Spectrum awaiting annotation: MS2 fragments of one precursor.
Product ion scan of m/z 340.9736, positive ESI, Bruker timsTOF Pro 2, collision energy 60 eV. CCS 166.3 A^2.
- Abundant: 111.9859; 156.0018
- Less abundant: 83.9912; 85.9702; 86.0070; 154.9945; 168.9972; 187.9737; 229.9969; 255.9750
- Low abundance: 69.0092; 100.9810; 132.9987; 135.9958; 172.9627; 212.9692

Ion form [M+H]+; neutral M computed as 340.9736 - 1.0073 = 339.9663.
Got 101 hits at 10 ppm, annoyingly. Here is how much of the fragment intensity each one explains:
C8H7F2N4O3PS2 -0.6 ppm, 100%
C10H5N4O6PS -1.2 ppm, 100%
C11H5ClN4O5S -1.7 ppm, 100%
C12H6ClFN4OS2 +2.2 ppm, 100%
Fragment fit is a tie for C12H6ClFN4OS2 and C10H5N4O6PS. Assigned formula C12H6ClFN4OS2 (+2.2 ppm, RDBE 11).
The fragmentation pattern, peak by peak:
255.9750 C9H4ClFN3OS+, loss of C3H3NS
229.9969 C8H6ClFN3S+, loss of C4HNOS
212.9692 C8H3ClFN2S+, loss of C4H4N2OS
111.9859 C4H2NOS+, loss of C8H5ClFN3S
Output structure O=C(Nc1nnc(-c2c(F)cccc2Cl)s1)c1cscn1, formula C12H6ClFN4OS2.
